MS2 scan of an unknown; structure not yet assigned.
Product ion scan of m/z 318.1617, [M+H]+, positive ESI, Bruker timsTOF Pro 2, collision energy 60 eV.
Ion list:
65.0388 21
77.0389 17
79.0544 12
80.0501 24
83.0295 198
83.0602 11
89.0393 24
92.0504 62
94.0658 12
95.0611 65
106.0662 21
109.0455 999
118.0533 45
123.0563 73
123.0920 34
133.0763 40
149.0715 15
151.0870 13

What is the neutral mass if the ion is [M+H]+? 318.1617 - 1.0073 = 317.1544 Da.
10 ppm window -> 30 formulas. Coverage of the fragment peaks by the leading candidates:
C10H20FN9S -0.7 ppm, 100%
C17H20FN3O2 +1.5 ppm, 100%
C14H21F2N3O3 -2.1 ppm, 100%
Fragment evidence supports C17H20FN3O2 and C10H20FN9S equally; accepted formula C17H20FN3O2 at +1.5 ppm with RDBE 9.
Product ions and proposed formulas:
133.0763 C8H9N2+, loss of C9H12FNO2
123.0920 C7H11N2+, loss of C10H10FNO2
109.0455 C7H6F+, loss of C10H15N3O2; fluorobenzyl
Fragment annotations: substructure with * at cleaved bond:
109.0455 *Cc1ccc(F)cc1
The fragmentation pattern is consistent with CN(Cc1ccc(F)cc1)C(=O)c1cn(C)nc1C1CCOC1, formula C17H20FN3O2.
Stereochemistry: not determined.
